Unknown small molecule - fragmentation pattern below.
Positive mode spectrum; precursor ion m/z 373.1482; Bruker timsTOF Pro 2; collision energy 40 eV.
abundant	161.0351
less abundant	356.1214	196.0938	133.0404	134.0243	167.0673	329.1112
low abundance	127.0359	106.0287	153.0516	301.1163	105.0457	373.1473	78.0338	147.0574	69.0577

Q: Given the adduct [M+H]+, what is the neutral mass? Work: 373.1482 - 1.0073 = 372.1409 Da.
100 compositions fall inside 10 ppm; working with C19H18F2N4O2 (+3.1 ppm; RDBE 12).
Product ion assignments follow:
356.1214 C19H16F2N3O2+, loss of ammonia (H3N)
329.1112 C18H15F2N2O2+, loss of CH4N2
196.0938 C11H12F2N+, loss of C8H7N3O2
167.0673 C10H9F2+, loss of C9H10N4O2
161.0351 C8H5N2O2+, loss of C11H14F2N2
127.0359 C7H5F2+, loss of C12H14N4O2
106.0287 C6H4NO+, loss of C13H15F2N3O
For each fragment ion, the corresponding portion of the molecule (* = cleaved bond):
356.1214 *CCC(c1ccc(F)c(F)c1)C(C*)NC(=O)c1cnc2onc(C)c2c1
196.0938 *C1CNCCC1c1ccc(F)c(F)c1
161.0351 *C(=O)c1cnc2onc(C)c2c1
127.0359 *C(*)c1ccc(F)c(F)c1
Solution: rac-N-[(3R,4S)-4-(3,4-difluorophenyl)piperidin-3-yl]-3-methyl-[1,2]oxazolo[5,4-b]pyridine-5-carboxamide (C19H18F2N4O2), SMILES Cc1noc2ncc(C(=O)NC3CNCCC3c3ccc(F)c(F)c3)cc12.
